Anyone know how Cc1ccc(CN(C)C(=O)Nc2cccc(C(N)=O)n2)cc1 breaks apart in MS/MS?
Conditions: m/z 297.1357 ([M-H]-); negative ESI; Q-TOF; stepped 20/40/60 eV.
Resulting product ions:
162.031 999 C7H4N3O2-
297.135 290 C16H17N4O2-
91.031 224 C5H3N2-
254.128 139
119.026 106 C6H3N2O-
